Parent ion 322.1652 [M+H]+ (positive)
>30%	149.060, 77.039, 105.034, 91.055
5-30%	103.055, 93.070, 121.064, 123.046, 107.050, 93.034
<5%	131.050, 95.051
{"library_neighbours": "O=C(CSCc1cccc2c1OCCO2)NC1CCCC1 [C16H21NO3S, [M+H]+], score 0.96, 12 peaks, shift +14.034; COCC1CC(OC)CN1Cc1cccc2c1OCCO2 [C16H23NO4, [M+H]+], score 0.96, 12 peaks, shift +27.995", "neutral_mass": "321.1576", "formula": "C17H23NO5", "fragments": "149.060 C9H9O2+, 105.034 C7H5O+, 103.055 C8H7+, 91.055 C7H7+, 77.039 C6H5+", "smiles": "O=C(O)C(CNCc1cccc2c1OCCO2)C1CCOCC1", "instrument": "Bruker timsTOF Pro 2", "collision_energy": "60 eV", "ccs": "172.9"}
